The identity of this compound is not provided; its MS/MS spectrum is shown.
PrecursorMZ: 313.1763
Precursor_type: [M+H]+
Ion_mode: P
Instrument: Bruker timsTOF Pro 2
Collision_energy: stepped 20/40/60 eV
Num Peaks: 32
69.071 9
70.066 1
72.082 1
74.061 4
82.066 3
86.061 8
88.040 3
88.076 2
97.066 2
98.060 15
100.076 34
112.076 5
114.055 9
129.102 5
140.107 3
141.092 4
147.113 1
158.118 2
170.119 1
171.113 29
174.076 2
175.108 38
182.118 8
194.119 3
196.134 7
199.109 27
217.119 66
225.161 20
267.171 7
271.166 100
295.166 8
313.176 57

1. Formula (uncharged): C15H24N2O5
2. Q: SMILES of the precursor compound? CC(=O)N(CC(=O)O)CC1CN(C(=O)C2CC(C)C2)CCO1
